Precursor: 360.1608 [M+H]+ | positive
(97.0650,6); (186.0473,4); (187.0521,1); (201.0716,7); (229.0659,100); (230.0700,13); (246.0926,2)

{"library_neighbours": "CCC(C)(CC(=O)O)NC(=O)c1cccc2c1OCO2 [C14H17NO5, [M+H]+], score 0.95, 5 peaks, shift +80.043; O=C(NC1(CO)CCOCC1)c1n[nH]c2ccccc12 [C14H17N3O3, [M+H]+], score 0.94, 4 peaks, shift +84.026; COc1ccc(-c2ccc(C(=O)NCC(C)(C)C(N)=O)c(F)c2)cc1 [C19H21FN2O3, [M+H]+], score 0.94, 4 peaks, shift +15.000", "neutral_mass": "359.1533", "formula": "C20H22FNO4", "groups": "amide, alcohol, methoxy, benzene ring, aryl fluoride", "smiles": "COc1ccc(-c2ccc(C(=O)NCC3(O)CCOCC3)c(F)c2)cc1", "name": "3-fluoro-N-[(4-hydroxyoxan-4-yl)methyl]-4'-methoxy-[1,1'-biphenyl]-4-carboxamide", "instrument": "Bruker timsTOF Pro 2", "collision_energy": "40 eV", "ccs": "190.7"}
